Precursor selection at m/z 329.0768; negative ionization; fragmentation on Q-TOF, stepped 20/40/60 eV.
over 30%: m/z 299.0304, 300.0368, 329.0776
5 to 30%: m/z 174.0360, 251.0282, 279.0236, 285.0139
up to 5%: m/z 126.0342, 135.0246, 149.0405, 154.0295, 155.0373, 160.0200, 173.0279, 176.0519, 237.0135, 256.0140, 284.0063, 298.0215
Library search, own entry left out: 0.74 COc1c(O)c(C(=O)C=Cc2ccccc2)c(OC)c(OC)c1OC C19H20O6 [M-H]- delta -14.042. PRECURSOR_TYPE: [M-H]-. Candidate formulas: C17H15FN2O2S (+0.8 ppm), C11H18Cl2F2N4O (+4.6 ppm), C12H18N4O3S2 (+6.2 ppm); 81 CHNOPSFCl formulas within 10 ppm. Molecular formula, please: C17H15FN2O2S. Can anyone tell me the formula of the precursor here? C17H14FN2O2S-. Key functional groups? benzene ring; thiophene; pyrimidine; aryl fluoride. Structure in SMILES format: CCOc1ccc(C=C(C)c2nc3sccc3c(=O)[nH]2)cc1F.
